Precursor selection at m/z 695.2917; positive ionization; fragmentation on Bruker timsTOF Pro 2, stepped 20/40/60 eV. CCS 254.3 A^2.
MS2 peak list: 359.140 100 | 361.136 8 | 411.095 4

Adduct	[2M+Na]+
Formula	C17H24N2O3S
